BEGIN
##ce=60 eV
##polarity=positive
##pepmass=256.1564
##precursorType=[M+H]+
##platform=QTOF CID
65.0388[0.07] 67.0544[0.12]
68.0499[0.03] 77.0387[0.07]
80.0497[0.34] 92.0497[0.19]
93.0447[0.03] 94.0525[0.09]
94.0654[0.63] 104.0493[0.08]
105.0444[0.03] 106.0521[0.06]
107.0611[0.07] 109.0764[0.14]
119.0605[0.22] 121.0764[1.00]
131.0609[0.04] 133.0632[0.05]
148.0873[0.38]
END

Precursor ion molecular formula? C14H18N5+
Formula: C14H17N5
Which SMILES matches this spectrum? Cn1cnc2c1CCN(c1ncnc3c1CCC3)C2
